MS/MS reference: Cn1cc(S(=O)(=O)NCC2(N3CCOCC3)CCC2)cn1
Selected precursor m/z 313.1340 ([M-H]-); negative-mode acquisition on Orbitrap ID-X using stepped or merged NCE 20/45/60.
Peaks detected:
strong [30-100%]: m/z 313.1339, 81.0451
medium [5-30%]: m/z 145.0068, 124.0562, 63.9619
weak [0-5%]: m/z 64.9697, 285.1008, 91.9805, 220.1450
